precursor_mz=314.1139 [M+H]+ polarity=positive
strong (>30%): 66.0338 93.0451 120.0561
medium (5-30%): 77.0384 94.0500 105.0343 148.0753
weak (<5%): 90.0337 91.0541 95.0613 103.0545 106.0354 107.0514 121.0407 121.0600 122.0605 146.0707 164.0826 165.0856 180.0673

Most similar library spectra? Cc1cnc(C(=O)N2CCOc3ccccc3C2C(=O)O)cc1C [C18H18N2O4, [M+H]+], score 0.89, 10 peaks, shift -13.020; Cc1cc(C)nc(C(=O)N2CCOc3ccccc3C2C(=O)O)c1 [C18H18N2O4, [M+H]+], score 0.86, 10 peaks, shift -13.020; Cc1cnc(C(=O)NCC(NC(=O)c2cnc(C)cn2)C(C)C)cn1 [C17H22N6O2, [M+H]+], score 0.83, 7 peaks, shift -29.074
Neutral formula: C16H15N3O4
Interpreted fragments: 148.0753 C9H10NO+, 120.0561 C6H6N3+, 105.0343 C7H5O+, 93.0451 C5H5N2+, 77.0384 C6H5+
Characteristic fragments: 91.0541 = benzyl/tropylium; 77.0384 = phenyl
Which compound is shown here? 4-(6-methylpyrimidine-4-carbonyl)-2,3,4,5-tetrahydro-1,4-benzoxazepine-5-carboxylic acid
Tentative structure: Cc1cc(C(=O)N2CCOc3ccccc3C2C(=O)O)ncn1
MS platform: Bruker timsTOF Pro 2
Energy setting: 60 eV
Collision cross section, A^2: 169.9
